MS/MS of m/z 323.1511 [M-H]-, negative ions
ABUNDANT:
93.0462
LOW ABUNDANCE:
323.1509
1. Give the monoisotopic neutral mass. 324.1586
2. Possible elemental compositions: C18H20N4O2 (-0.8 ppm), C11H25FN6S2 (+5.4 ppm), C17H25ClN2O2 (-6.4 ppm), C11H25N4O5P (+6.5 ppm), C10H25ClN8S (-8.5 ppm); 32 CHNOPSFCl formulas within 10 ppm
3. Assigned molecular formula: C18H20N4O2
4. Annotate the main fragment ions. 93.0462 C5H5N2-
5. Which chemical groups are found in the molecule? amide, urea, benzene ring, pyridine, piperidine
6. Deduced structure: O=C(Nc1ccncc1)NC1CCCN(C(=O)c2ccccc2)C1
7. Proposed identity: 3-(1-benzoylpiperidin-3-yl)-1-(pyridin-4-yl)urea
8. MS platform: Bruker timsTOF Pro 2
9. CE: 20/40/60 eV combined
10. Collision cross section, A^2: 179.4
